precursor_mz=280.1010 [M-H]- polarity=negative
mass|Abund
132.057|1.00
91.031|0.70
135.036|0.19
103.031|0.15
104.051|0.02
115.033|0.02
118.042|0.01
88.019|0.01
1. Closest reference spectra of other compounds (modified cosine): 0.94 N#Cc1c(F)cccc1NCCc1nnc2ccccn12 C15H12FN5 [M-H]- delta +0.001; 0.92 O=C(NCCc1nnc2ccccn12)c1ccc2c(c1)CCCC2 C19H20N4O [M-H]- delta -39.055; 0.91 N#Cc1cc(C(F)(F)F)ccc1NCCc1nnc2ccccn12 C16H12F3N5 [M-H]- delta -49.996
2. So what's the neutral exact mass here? 281.1077
3. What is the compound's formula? C15H12FN5
4. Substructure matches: aniline nitrogen; nitrile; benzene ring; pyridine; aryl fluoride
5. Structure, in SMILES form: N#Cc1ccc(NCCc2nnc3ccccn23)c(F)c1
6. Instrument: Bruker timsTOF Pro 2
7. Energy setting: 40 eV
8. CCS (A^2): 163.3
